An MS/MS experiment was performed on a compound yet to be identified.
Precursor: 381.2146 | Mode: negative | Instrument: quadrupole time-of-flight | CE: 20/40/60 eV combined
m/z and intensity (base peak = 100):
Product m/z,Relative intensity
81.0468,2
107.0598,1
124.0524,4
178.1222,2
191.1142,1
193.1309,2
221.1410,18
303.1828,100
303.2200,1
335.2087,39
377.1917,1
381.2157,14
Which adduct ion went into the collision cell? [M+HCOO]-. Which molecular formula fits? C17H28N4O3. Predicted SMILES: COC(C)(C)CC(=O)N1CCC(CNC(=O)c2cnn(C)c2)CC1. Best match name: N-{[1-(3-methoxy-3-methylbutanoyl)piperidin-4-yl]methyl}-1-methyl-1H-pyrazole-4-carboxamide.
